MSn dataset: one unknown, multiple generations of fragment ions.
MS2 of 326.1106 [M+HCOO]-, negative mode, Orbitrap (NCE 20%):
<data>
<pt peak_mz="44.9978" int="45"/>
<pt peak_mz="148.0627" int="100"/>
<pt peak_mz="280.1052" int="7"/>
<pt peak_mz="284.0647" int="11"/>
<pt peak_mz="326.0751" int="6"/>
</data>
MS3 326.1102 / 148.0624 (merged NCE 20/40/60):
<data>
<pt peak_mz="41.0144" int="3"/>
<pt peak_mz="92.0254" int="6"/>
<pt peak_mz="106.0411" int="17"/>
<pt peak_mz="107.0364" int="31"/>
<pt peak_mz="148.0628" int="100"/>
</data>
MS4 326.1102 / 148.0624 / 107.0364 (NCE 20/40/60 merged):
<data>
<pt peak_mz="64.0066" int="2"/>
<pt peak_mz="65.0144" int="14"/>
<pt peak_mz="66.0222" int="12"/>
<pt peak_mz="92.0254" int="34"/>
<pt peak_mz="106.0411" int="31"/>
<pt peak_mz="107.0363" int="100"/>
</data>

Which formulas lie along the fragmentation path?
C12H16N5O6-, minus C6H10O6 gives C6H6N5-, minus C2H3N gives C4H3N4-
Determine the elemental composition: C11H15N5O4. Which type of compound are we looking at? Purine nucleosides. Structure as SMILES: n1c(C)nc(N)c2ncn(C3OC(CO)C(O)C3O)c12. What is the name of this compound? 2-Methyladenosine.
